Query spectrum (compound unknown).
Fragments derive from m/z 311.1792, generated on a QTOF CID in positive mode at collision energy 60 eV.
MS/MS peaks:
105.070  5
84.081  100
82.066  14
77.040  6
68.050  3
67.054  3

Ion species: [M+H]+. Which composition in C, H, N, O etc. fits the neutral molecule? C16H26N2O2S. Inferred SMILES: CCCN(C1CCNCC1)S(=O)(=O)c1ccccc1CC.
